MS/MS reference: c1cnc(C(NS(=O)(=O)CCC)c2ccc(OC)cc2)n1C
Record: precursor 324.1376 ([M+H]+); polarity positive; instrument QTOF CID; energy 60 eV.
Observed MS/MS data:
117.0574   7% (C8H7N+), 132.0688   24%, 143.0610   4%, 145.0527   3%, 155.0609   38% (C10H7N2+), 157.0766   100% (C10H9N2+), 158.0839   53% (C10H10N2+), 169.0762   4% (C11H9N2+), 170.0844   53%, 185.0714   39% (C11H9N2O+), 186.0790   30% (C11H10N2O+), 201.1021   4% (C12H13N2O+)
CCS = 174.2
